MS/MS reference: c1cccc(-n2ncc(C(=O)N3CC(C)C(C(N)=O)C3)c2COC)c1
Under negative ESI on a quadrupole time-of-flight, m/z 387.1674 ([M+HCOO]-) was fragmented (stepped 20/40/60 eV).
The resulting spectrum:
strong: 341.1608 [C18H21N4O3-]. medium: 187.0878 [C11H11N2O-] 194.0938 [C9H12N3O2-]. weak: 84.0450 [C4H6NO-] 92.0504 [C6H6N-] 127.0877 [C6H11N2O-] 132.0449 143.0612 [C9H7N2-] 171.0569 [C10H7N2O-] 176.0831 [C9H10N3O-] 326.1364 351.1129.
Collision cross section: 191.7
